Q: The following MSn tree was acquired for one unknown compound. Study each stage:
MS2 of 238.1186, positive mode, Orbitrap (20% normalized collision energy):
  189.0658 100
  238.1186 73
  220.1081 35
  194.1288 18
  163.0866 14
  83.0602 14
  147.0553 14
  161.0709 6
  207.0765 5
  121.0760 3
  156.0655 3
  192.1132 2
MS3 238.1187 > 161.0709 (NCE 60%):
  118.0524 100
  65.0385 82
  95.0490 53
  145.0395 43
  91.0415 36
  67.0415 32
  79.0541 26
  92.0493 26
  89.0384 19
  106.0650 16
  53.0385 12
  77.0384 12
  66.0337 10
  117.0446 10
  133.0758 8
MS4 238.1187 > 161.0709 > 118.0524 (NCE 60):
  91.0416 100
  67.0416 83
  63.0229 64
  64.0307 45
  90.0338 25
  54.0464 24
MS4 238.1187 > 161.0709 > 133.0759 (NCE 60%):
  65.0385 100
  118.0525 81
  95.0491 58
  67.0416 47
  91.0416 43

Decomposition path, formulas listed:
C11H16N3O3+ -(C2H7NO2)-> C9H9N2O+ -(C2H3O)-> C7H6N2+
C11H16N3O3+ -(C2H7NO2)-> C9H9N2O+ -(CO)-> C8H9N2+
adduct: [M+H]+
formula: C11H15N3O3
smiles: CN1C(=O)CCC(C(=O)O)C1c1ccnn1C
